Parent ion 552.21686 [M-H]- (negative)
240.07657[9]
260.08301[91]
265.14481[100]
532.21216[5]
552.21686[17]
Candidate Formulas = C30H28FN7O3 (+0.7 ppm), C33H27N7O2 (+2.7 ppm), C23H36F4N5O2PS (-4.0 ppm), C21H39F3NO10P (-4.0 ppm), C20H42Cl2FN5O5S (-4.8 ppm); 202 CHNOPSFCl formulas within 5 ppm
Formula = C30H28FN7O3
Fragments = 532.21216 C30H26N7O3-; 265.14481 C16H17N4-; 260.08301 C16H10N3O-
Neutral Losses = FH (hydrogen fluoride) to 532.21216
Groups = amide, urea, benzene ring, pyridine, pyrazole, aryl fluoride
Name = Rebastinib
Smiles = CNC(=O)c1cc(Oc2ccc(NC(=O)Nc3cc(C(C)(C)C)nn3-c3ccc4ncccc4c3)c(F)c2)ccn1
Instrument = Orbitrap ID-X
Collision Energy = NCE 20
